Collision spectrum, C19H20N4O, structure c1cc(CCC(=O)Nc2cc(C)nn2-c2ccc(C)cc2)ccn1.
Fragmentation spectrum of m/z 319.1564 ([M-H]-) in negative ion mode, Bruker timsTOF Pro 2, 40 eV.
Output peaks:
- short, 0-5%: 185.0962
- medium, 5-30%: 65.0157	78.0359	93.0459	104.0497	106.0670	122.0366	130.0657	155.0605	198.0662	319.1570
- tall, 30-100%: 186.1037
CCS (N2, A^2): 185.6
